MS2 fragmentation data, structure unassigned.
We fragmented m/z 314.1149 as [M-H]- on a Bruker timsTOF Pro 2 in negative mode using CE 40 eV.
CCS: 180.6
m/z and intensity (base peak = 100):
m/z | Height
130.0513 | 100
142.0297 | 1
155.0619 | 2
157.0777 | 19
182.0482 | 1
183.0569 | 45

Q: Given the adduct [M-H]-, what is the neutral mass? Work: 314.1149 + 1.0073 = 315.1222 Da.
Searched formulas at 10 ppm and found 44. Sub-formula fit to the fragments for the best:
C16H17N3O4 +0.9 ppm, 100%
C9H17N9O2S -1.3 ppm, 99%
C10H18N7O3P +4.1 ppm, 100%
C9H14FN9O3 +5.8 ppm, 100%
Equal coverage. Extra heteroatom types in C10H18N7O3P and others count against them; C16H17N3O4 stands (+0.9 ppm, RDBE 10).
Proposed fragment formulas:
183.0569 C11H7N2O-, loss of C5H9NO3
157.0777 C10H9N2-, loss of C6H7NO4
130.0513 C5H8NO3-, loss of C11H8N2O
Which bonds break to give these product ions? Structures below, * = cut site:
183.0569 *C(=O)Cc1ccc(-n2cccn2)cc1
157.0777 *Cc1ccc(-n2cccn2)cc1
130.0513 *N1CCOCC1C(=O)O
Name: 4-{2-[4-(1H-pyrazol-1-yl)phenyl]acetyl}morpholine-3-carboxylic acid; Formula: C16H17N3O4; SMILES: O=C(O)C1COCCN1C(=O)Cc1ccc(-n2cccn2)cc1
